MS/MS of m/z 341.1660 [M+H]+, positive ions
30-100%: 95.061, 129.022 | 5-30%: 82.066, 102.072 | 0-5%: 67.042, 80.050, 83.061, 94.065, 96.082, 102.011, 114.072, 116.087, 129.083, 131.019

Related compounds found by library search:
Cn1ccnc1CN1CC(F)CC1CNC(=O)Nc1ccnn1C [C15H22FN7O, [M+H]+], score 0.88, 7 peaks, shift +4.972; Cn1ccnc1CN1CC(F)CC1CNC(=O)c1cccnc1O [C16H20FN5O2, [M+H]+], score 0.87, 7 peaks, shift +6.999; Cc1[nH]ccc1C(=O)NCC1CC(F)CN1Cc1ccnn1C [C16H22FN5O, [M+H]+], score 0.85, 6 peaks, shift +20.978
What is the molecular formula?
C15H22ClFN6
Determine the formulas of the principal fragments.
129.022 C5H6ClN2+; 102.072 C5H9FN+; 95.061 C5H7N2+
What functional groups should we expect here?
secondary amine, tertiary amine, pyrrolidine, imidazole, pyrazole, aryl chloride
Structure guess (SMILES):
n1ccn(C)c1CN1CC(F)CC1CNCc1c(Cl)cnn1C
Which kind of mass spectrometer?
Bruker timsTOF Pro 2
Which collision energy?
60 eV
CCS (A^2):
175.2
